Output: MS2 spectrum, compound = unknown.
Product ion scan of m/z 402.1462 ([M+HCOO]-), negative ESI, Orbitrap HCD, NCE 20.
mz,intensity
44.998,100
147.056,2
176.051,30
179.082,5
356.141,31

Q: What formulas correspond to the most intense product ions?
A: 356.141 C19H19FN3O3-; 179.082 C9H11N2O2-
Q: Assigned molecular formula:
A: C19H20FN3O3
Q: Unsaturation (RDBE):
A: 11
Q: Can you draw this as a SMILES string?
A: COc1ccccc1CNC(=O)NC1CC(=O)N(c2cccc(F)c2)C1
